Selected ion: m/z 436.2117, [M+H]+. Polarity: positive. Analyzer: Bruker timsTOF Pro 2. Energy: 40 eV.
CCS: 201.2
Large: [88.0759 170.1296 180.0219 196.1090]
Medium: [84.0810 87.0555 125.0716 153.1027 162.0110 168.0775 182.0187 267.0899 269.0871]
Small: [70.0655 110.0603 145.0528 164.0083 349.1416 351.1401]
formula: C21H30ClN5O3
smiles: O=C(NCC(c1ccc(Cl)cc1)N1CCOCC1)N1CCC(N2CCNC2=O)CC1
